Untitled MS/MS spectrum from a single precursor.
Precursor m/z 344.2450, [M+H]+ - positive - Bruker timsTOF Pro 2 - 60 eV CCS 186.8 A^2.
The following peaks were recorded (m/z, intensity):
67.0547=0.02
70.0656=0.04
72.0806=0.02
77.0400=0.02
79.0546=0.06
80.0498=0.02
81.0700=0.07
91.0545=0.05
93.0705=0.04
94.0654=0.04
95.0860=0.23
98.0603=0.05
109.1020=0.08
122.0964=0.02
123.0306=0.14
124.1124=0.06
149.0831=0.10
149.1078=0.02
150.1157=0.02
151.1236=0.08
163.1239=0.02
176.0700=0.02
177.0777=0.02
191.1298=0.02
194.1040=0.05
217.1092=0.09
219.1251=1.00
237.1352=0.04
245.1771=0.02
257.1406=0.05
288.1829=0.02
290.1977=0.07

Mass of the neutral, [M+H]+ basis: 344.2450 - 1.0073 = 343.2377 Da
Considering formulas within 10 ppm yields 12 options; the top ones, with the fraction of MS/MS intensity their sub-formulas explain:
C19H29N5O +1.5 ppm, 91%
C16H30FN5O2 -1.8 ppm, 33%
C19H37NS2 +2.9 ppm, 34%
Unlike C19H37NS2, C19H29N5O can explain m/z 149.0831, namely as C7H9N4+.
C19H29N5O was retained as the molecular formula: +1.5 ppm, RDBE 8, best fragment agreement.
Annotated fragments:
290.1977 C15H24N5O+, loss of C4H6
219.1251 C11H15N4O+, loss of C8H15N
217.1092 C11H13N4O+, loss of C8H17N
149.0831 C7H9N4+, loss of C12H21NO
109.1020 C8H13+, loss of C11H17N5O
95.0860 C7H11+, loss of C12H19N5O
81.0700 C6H9+, loss of C13H21N5O
Pieces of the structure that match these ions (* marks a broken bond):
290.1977 *n1c(C(=O)N2CCCC2)nnc1N1CC2CCCCC2C1
219.1251 *c1nnc(C(=O)N2CCCC2)n1CC(=C)C
217.1092 *c1nnc(C(=O)N2CCCC2)n1CC(=C)C
109.1020 *CC1CCCCC1C*
Result: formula C19H29N5O, SMILES c1(C(=O)N2CCCC2)nnc(N2CC3CCCCC3C2)n1CC(=C)C
